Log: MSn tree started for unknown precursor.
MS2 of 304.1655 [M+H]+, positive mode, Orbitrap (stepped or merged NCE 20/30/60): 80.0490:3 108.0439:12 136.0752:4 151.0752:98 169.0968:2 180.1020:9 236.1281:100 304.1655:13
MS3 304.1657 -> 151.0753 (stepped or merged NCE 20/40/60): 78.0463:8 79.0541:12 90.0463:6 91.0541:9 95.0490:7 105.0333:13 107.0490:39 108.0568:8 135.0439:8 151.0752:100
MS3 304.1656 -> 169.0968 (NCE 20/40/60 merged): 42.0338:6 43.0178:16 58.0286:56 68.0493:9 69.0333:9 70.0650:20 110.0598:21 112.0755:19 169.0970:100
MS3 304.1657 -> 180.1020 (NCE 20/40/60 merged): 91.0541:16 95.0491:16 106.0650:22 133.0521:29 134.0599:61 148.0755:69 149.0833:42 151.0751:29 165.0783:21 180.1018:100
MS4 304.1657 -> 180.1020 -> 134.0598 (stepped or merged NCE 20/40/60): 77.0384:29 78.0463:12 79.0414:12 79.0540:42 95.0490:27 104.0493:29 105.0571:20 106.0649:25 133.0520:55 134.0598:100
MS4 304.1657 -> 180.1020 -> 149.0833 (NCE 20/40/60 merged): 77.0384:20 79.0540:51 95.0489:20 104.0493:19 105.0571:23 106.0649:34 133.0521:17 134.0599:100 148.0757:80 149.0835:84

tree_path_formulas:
C16H22N3O3+ -(C7H11N3O)-> C9H11O2+
C16H22N3O3+ -(C6H8N2O)-> C10H14NO2+ -(C2H6O)-> C8H8NO+
C16H22N3O3+ -(C6H8N2O)-> C10H14NO2+ -(CH3O)-> C9H11NO+
Formula	C16H21N3O3
Smiles	COc1ccc(CC(=O)NCCCn2ccnc2)cc1OC
